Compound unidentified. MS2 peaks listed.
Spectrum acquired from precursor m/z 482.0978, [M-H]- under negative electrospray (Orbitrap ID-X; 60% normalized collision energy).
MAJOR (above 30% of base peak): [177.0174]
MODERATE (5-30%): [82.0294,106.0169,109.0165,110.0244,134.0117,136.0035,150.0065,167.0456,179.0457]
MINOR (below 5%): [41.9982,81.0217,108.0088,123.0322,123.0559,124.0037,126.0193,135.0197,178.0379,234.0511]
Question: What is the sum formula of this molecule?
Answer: C24H19F2N3O4S
Question: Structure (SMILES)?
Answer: O=C1c2c(O)c(=O)ccn2N(C2c3ccccc3SCc3c2ccc(F)c3F)C2COCCN12
Question: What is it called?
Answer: Baloxavir
